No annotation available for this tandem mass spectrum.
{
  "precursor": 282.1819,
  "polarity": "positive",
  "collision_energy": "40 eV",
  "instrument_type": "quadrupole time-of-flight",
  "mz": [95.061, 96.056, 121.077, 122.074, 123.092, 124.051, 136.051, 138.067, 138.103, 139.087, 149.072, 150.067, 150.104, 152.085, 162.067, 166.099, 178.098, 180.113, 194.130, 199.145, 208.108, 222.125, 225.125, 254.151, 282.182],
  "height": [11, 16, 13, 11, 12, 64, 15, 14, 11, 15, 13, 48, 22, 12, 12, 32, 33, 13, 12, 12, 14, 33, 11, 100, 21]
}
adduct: [M+H]+
formula: C14H23N3O3
smiles: CCOc1cncc(N2CC(COC)OC(C)(C)C2)n1
